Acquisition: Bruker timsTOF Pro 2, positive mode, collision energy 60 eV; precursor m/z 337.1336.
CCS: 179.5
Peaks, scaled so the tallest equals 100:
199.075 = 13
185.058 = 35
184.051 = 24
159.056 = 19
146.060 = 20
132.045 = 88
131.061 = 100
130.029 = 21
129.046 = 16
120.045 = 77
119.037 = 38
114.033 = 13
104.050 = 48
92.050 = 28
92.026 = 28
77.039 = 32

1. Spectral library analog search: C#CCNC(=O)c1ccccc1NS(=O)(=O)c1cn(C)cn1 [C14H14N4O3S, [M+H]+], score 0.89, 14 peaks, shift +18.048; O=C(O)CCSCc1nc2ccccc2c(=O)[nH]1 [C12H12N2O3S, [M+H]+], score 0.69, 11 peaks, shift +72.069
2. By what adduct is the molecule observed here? [M+H]+
3. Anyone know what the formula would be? C15H20N4O3S
4. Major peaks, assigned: 131.061 C8H7N2+, 120.045 C7H6NO+, 104.050 C7H6N+, 92.050 C6H6N+, 77.039 C6H5+
5. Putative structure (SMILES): CCC(C)NC(=O)c1ccccc1NS(=O)(=O)c1cn(C)cn1
6. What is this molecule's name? N-(butan-2-yl)-2-(1-methyl-1H-imidazole-4-sulfonamido)benzamide
